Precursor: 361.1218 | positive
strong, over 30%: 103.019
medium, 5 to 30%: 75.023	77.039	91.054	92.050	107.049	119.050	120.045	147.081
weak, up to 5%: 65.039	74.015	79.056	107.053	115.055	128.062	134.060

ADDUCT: [M+H]+
CANDIDATE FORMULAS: C18H20N2O4S (+0.4 ppm), C11H26ClN4O3PS (-1.8 ppm), C11H15ClF2N10 (+2.1 ppm), C16H17FN6OS (-6.5 ppm), C13H18ClFN6O3 (+9.0 ppm); 105 CHNOPSFCl formulas within 10 ppm
FORMULA: C18H20N2O4S
NAME: 4-[methyl({[4-(prop-2-en-1-yloxy)phenyl]methyl})sulfamoyl]benzamide
SMILES: C=CCOc1ccc(CN(C)S(=O)(=O)c2ccc(C(N)=O)cc2)cc1
INSTRUMENT: Bruker timsTOF Pro 2
COLLISION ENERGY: 60 eV
CCS: 176.9
